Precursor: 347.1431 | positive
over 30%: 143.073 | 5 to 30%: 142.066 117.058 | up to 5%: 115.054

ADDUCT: [M+H]+
FORMULA: C18H22N2O3S
SMILES: c1cc(S(=O)(=O)N(CC2CCOC2)C2CC2)c2cccnc2c1C
INSTRUMENT: Bruker timsTOF Pro 2
COLLISION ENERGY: 60 eV
CCS: 176.9
